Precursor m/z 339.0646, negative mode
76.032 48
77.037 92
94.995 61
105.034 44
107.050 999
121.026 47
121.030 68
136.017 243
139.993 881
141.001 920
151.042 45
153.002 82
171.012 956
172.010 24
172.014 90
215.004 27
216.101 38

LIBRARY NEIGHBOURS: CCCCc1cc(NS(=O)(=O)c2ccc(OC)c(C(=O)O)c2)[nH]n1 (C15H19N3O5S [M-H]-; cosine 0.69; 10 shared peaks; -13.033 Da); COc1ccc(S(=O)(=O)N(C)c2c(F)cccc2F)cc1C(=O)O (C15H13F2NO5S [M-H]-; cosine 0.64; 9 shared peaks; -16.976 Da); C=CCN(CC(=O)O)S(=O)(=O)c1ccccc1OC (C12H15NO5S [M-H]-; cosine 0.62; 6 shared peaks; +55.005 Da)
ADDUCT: [M-H]-
FORMULA: C14H16N2O6S
SMILES: CCc1noc(C)c1NS(=O)(=O)c1ccc(OC)c(C(=O)O)c1
INSTRUMENT: Bruker timsTOF Pro 2
COLLISION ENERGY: 40 eV
CCS: 189.0
